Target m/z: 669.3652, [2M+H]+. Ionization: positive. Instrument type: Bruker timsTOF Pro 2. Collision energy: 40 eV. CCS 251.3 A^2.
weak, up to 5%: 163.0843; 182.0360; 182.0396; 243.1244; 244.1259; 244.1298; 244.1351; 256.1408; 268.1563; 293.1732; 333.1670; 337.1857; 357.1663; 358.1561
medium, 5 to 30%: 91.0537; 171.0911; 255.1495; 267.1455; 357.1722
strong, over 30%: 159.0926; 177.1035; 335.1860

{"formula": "C20H22N4O", "diagnostic_ions": "91.0537 = benzyl/tropylium", "groups": "amide; aniline nitrogen; benzene ring; pyrazole", "smiles": "CC(=O)Nc1cc(NCc2cnn(Cc3ccccc3)c2)ccc1C"}
